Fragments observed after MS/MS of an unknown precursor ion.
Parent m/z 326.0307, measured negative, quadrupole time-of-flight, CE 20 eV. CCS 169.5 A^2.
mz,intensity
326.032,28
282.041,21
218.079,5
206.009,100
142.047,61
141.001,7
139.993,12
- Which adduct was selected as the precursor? [M-H]-
- Exact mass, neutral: 327.0377
- What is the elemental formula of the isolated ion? C14H10F2NO4S-
- Peak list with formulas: 282.041 C13H10F2NO2S-, 206.009 C7H6F2NO2S-, 142.047 C7H6F2N-, 139.993 C6H4O2S-
- Annotate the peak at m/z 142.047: C7H6F2N-
- Parent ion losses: CO2 (carbon dioxide) to 282.041
- Formula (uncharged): C14H11F2NO4S
- Number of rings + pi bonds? 9
- Identify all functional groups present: carboxylic acid, aniline nitrogen, sulfonamide, benzene ring, aryl fluoride
- Structure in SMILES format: CN(c1ccc(F)c(F)c1)S(=O)(=O)c1cccc(C(=O)O)c1
